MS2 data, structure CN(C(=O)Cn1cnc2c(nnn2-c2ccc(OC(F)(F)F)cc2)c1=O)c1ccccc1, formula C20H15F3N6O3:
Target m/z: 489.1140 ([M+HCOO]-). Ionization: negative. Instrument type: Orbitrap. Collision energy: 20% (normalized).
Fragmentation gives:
Big peaks [30-100%]: 44.998, 308.029, 443.109. Mid-size peaks [5-30%]: 117.046, 280.034, 332.101, 415.103, 489.118.
